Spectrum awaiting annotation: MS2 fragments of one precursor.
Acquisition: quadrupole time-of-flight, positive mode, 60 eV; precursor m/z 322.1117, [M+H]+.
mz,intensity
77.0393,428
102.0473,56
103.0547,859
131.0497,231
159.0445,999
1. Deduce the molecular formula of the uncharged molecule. C16H19NO4S
2. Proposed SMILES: C(CN(C(=O)c1c(C)oc2ccccc12)C1CC1)S(C)(=O)=O
3. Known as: N-cyclopropyl-N-(2-methanesulfonylethyl)-2-methyl-1-benzofuran-3-carboxamide
